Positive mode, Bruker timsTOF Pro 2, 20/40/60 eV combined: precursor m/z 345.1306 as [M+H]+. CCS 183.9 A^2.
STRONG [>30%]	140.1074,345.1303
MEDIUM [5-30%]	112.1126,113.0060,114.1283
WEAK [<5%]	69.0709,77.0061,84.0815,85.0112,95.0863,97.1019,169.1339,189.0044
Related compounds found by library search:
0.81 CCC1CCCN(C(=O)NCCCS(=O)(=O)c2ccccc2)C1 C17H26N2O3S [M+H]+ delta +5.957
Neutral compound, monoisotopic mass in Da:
344.1228
Formulas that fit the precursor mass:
C15H24N2O3S2 (+1.4 ppm), C13H23F3N2OS2 (+8.5 ppm), C10H19ClF6N4 (+9.0 ppm), C15H17ClN8 (-9.1 ppm), C18H17F5O (+9.8 ppm); 78 CHNOPSFCl formulas within 10 ppm
Candidate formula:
C15H24N2O3S2
What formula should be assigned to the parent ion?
C15H25N2O3S2+
Substructure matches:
sulfone, urea, thiophene
Propose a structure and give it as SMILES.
CCS(=O)(=O)c1ccc(CNC(=O)N2CCCCCC2C)s1
